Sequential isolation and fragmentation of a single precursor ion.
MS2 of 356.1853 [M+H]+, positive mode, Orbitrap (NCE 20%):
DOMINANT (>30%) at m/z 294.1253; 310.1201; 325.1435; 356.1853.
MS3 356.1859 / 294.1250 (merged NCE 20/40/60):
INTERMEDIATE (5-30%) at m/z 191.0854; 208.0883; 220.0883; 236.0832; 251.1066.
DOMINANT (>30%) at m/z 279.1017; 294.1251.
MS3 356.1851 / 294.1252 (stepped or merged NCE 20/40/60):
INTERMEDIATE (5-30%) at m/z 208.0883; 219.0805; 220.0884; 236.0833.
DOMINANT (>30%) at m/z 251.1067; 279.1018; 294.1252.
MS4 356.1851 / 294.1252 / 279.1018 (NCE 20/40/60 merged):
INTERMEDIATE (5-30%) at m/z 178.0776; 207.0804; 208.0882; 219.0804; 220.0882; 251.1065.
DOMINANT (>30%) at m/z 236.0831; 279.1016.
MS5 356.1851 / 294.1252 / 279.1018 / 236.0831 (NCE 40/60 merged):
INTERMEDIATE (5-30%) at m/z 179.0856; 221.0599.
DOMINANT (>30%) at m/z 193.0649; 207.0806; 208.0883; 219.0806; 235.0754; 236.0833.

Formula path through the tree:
C21H26NO4+, minus C2H8NO gives C19H18O3+, minus CH3 gives C18H15O3+, minus C2H3O gives C16H12O2+
FORMULA: C21H25NO4
NAME: Glaucine
SMILES: c1c2c(cc(OC)c1OC)-c1c(OC)c(OC)cc3c1C(C2)N(C)CC3
